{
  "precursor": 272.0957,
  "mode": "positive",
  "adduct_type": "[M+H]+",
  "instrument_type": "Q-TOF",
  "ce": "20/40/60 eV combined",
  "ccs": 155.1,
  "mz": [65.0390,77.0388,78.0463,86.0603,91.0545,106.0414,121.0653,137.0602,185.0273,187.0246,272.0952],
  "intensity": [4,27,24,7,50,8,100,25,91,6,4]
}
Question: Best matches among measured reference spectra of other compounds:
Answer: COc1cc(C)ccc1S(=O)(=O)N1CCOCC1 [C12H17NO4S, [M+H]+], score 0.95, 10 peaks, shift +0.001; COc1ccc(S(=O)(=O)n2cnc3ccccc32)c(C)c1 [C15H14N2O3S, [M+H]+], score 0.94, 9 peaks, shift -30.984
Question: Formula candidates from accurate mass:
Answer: C12H15ClFN3O (-1.3 ppm), C12H17NO4S (+2.2 ppm), C7H18ClN5O2S (+5.3 ppm), C9H15F2NO6 (+6.2 ppm), C16H9N5 (+9.7 ppm); 22 CHNOPSFCl formulas within 10 ppm
Question: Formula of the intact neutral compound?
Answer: C12H17NO4S
Question: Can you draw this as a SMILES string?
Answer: C1CN(S(=O)(=O)c2ccc(OC)cc2C)CCO1
